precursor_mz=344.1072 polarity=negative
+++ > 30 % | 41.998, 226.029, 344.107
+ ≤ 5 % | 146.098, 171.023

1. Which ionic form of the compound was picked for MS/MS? [M-H]-
2. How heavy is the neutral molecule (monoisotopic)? 345.1147
3. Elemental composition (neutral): C17H19N3O3S
4. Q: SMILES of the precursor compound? CC1(c2ccccc2)CN(C(=O)Nc2ccc(S(C)(=O)=O)cn2)C1
5. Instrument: Orbitrap ID-X
6. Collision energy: merged NCE 20/30/60
